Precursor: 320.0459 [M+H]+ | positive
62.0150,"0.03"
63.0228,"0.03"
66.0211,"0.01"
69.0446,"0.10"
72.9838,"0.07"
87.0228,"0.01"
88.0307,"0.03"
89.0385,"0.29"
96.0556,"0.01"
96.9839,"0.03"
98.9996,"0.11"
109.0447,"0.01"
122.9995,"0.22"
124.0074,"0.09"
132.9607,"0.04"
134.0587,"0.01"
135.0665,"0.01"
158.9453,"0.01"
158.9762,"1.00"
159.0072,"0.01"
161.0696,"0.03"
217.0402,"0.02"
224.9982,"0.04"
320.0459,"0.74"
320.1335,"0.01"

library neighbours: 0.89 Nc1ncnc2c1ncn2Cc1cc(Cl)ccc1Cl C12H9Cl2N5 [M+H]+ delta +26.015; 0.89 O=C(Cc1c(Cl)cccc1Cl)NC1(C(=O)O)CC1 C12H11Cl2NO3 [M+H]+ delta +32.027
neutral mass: 319.0392
formula: C14H11Cl2N5
fragments: 158.9762 C7H5Cl2+; 124.0074 C7H5Cl+; 122.9995 C7H4Cl+; 89.0385 C7H5+; 69.0446 C3H5N2+
smiles: Clc1ccc(CNc2cc(-n3ccnc3)ncn2)c(Cl)c1
instrument: Orbitrap ID-X, MSn scans merged into one pseudo-MS2
collision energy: NCE 20/40/45/60 merged
